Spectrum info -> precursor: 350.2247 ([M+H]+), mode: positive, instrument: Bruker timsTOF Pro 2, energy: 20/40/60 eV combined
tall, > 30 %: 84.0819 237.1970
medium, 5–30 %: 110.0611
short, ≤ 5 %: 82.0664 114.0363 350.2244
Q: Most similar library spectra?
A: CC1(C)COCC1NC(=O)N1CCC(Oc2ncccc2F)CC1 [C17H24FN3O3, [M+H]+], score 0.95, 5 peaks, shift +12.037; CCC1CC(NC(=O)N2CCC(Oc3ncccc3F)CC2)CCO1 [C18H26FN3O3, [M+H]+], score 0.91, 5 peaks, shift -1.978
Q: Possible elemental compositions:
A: C12H28FN9S (+0.5 ppm), C19H28FN3O2 (+2.5 ppm), C19H31N3OS (-3.9 ppm), C18H36ClNOS (-9.1 ppm); 22 CHNOPSFCl formulas within 10 ppm
Q: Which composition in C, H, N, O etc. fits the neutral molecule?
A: C19H28FN3O2
Q: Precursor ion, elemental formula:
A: C19H29FN3O2+
Q: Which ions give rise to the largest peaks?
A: 114.0363 C5H5FNO+; 84.0819 C5H10N+
Q: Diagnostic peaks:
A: 84.0819 = tetrahydropyridinium (piperidine type)
Q: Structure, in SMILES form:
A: CC1CCCC(CNC(=O)N2CCC(Oc3ncccc3F)CC2)C1
Q: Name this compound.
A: 4-[(3-fluoropyridin-2-yl)oxy]-N-[(3-methylcyclohexyl)methyl]piperidine-1-carboxamide
